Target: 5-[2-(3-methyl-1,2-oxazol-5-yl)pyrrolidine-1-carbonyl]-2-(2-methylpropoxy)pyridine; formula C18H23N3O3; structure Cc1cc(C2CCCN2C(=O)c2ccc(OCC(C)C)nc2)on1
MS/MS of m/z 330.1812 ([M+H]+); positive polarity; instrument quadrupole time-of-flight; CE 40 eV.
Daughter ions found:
70.0654	21	C4H8N+
84.0443	2	C4H6NO+
94.0290	6	C5H4NO+
96.0812	3	C6H10N+
108.0806	3	C7H10N+
112.0759	11	C6H10NO+
122.0239	100	C6H4NO2+
124.0760	21	C7H10NO+
136.0761	10	C8H10NO+
153.1024	6	C8H13N2O+
274.1170	3	C14H16N3O3+
CCS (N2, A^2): 181.4
